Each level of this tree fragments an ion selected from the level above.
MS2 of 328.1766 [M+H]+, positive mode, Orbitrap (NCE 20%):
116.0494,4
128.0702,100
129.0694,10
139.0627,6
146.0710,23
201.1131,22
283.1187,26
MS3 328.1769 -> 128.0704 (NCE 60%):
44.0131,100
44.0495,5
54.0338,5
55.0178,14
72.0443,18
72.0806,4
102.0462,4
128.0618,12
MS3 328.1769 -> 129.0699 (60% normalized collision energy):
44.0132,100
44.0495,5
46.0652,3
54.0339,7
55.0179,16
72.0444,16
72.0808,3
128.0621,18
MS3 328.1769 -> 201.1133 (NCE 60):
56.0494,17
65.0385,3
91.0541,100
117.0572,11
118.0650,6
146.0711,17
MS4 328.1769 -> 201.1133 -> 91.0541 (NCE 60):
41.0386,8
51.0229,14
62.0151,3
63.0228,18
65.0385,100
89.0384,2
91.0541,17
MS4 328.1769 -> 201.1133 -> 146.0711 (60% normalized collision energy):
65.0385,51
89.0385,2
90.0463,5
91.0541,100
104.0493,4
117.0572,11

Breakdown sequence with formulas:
C17H22N5O2+ -(C11H12N4)-> C6H10NO2+
C17H22N5O2+ -(C6H9NO2)-> C11H13N4+ -(C3H5N)-> C8H8N3+
formula	C17H21N5O2
smiles	CCNC(=O)CCC(=O)N1CC(n2cc(-c3ccccc3)nn2)C1
